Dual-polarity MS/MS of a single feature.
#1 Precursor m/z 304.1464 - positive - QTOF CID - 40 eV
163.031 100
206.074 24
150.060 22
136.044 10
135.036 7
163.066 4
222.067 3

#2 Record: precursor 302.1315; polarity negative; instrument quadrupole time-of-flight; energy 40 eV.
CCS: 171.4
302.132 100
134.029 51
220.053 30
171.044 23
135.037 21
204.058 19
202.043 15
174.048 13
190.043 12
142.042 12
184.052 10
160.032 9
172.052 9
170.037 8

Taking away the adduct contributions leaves 303.1391 from 304.1464 as [M+H]+, 303.1388 from 302.1315 as [M-H]-.
FORMULA: C16H18FN3O2
FRAGMENTS: from the [M+H]+ precursor, 206.074 C10H9FN3O+, 163.031 C8H4FN2O+, 136.044 C7H5FN2+, 135.036 C7H4FN2+
SMILES: CC1(C2CC2)COCCN1C(=O)c1ccc2[nH]cnc2c1F
